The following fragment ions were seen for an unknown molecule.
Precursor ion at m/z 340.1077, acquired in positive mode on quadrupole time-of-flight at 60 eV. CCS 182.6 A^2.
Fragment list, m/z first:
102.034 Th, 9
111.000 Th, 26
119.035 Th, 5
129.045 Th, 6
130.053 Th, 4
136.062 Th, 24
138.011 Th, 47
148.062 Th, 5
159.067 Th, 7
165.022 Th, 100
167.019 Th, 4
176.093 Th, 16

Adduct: [M+H]+
Formula: C16H14ClN7
Smiles: Clc1ccc2[nH]c(CNc3ncnc4c3ncn4C3CC3)nc2c1
